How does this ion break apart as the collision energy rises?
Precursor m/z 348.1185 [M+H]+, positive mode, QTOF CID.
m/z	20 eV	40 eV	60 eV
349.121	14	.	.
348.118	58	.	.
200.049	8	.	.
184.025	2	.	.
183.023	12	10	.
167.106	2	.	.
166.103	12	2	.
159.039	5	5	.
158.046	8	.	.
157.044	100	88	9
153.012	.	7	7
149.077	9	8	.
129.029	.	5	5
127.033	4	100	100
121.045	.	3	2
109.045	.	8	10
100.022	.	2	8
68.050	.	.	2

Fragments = 166.103 C10H13FN+; 127.033 C5H7N2S+
Formula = C17H18FN3O2S
Name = 3-{[1-(3-fluorophenyl)cyclopropyl]methyl}-1-{4H,6H,7H-pyrano[4,3-d][1,3]thiazol-2-yl}urea
Smiles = O=C(NCC1(c2cccc(F)c2)CC1)Nc1nc2c(s1)COCC2
